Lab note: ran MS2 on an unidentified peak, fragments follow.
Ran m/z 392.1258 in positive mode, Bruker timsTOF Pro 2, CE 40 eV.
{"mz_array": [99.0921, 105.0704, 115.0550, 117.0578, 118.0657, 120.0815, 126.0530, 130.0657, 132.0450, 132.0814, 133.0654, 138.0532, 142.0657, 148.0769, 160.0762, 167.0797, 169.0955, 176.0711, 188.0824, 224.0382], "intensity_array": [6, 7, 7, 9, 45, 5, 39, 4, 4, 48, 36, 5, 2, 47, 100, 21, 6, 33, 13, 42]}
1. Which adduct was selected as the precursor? [M+H]+
2. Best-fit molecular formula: C16H20F3N3O3S
3. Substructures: lactam; tertiary amine; sulfonamide; benzene ring; piperazine; trifluoromethyl
4. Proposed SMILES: O=C1CCCc2cc(S(=O)(=O)N3CCN(CC(F)(F)F)CC3)ccc2N1
